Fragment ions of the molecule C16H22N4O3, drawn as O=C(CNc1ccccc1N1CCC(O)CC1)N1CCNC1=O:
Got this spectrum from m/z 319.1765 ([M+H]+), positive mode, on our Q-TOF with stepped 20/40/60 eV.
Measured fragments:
strong (>30%): 319.1772 [C16H23N4O3+] 133.0764 [C8H9N2+]
medium (5-30%): 187.1233 [C12H15N2+] 119.0608 [C7H7N2+] 161.1076 [C10H13N2+] 127.0506 [C5H7N2O2+] 173.1075 [C11H13N2+] 205.1335 [C12H17N2O+] 146.0838 [C9H10N2+] 147.0917 [C9H11N2+] 192.1257 [C11H16N2O+] 120.0686 [C7H8N2+] 145.0765 [C9H9N2+] 132.0696 [C8H8N2+] 131.0614 [C8H7N2+] 301.1661 [C16H21N4O2+]
weak (<5%): 215.1175 [C13H15N2O+] 121.0756 [C7H9N2+] 92.0497 [C6H6N+] 118.0525 [C7H6N2+]
